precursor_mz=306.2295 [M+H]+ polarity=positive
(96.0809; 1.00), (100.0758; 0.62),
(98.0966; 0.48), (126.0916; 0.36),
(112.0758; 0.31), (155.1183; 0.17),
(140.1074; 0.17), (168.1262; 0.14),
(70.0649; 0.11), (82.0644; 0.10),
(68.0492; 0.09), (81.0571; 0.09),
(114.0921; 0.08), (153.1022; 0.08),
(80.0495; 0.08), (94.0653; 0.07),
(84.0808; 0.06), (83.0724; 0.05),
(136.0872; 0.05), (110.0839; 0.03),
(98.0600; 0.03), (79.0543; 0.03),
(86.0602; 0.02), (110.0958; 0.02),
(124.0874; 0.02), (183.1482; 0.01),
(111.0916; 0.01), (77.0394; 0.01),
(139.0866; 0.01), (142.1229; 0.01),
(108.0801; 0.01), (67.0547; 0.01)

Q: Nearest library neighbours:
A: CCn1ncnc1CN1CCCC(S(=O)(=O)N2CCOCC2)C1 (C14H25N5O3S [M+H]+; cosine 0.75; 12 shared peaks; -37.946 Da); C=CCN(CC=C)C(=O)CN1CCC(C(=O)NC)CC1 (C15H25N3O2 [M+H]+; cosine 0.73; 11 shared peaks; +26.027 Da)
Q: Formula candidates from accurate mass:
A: C16H27N5O (+2.2 ppm), C14H32N3O2P (-3.2 ppm), C16H35NS2 (+3.7 ppm), C15H31NO5 (+6.6 ppm), C13H31N5OS (-8.9 ppm); 7 CHNOPSFCl formulas within 10 ppm
Q: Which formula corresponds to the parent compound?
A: C16H27N5O
Q: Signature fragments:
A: 100.0758 = methylene-morpholinium, 70.0649 = pyrrolinium (proline/pyrrolidine immonium)
Q: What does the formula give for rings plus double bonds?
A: 6
Q: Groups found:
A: tertiary amine, morpholine, pyrrolidine
Q: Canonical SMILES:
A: CC1C(N2CCOCC2)CCN1Cc1nnc2n1CCCC2
Q: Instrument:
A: Bruker timsTOF Pro 2
Q: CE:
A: 60 eV
Q: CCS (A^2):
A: 170.4
